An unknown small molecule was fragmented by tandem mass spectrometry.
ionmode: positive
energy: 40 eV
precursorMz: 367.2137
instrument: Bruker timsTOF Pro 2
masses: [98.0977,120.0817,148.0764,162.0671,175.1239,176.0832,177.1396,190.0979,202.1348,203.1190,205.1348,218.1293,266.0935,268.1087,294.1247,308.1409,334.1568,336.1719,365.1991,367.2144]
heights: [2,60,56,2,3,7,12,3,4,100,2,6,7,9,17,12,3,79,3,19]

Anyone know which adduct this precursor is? [M+H]+
Enter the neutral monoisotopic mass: 366.2056
Annotated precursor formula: C21H27N4O2+
Dominant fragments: 336.1719 C20H22N3O2+, 294.1247 C17H16N3O2+, 203.1190 C12H15N2O+, 148.0764 C9H10NO+, 120.0817 C8H10N+
The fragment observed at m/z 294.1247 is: C17H16N3O2+
Which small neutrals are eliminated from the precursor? CH5N (methylamine) to 336.1719
Molecular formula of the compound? C21H26N4O2
Rings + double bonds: 11
Key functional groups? amide; aniline nitrogen; benzene ring; pyridine; piperidine
Annotation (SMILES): CNC(=O)c1ccc(CNC(=O)c2ccc(N3CCC(C)CC3)nc2)cc1
